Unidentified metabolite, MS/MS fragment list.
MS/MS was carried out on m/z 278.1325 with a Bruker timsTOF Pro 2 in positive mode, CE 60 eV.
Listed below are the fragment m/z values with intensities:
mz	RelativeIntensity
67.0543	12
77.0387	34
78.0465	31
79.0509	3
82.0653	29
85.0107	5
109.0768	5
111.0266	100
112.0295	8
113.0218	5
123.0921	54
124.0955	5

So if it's [M+H]+, the molecule itself is 278.1325 - 1.0073 = 277.1252 Da.
Taking C14H19N3OS from the 20 candidates at 10 ppm (+1.2 ppm error, RDBE 7).
MS2 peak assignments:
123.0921 C7H11N2+, loss of C7H9NOS
111.0266 C6H7S+, loss of C8H13N3O
109.0768 C6H9N2+, loss of C8H11NOS
85.0107 C4H5S+, loss of C10H15N3O
Annotated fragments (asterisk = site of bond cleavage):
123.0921 *Cc1c(C)nn(C)c1C
111.0266 *Cc1ccc(C)s1
109.0768 *c1c(C)nn(C)c1C
85.0107 *c1ccc(*)s1
Compound: Cc1ccc(CNC(=O)Cc2c(C)nn(C)c2C)s1; Formula: C14H19N3OS
